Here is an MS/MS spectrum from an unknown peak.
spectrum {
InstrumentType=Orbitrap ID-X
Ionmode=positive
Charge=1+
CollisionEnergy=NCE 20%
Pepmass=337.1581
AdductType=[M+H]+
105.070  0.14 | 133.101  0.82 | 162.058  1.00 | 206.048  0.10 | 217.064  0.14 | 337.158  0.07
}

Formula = C17H24N2O3S
Smiles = CC(C)c1ccccc1CNC(=O)N1CC2CCS(=O)(=O)C2C1
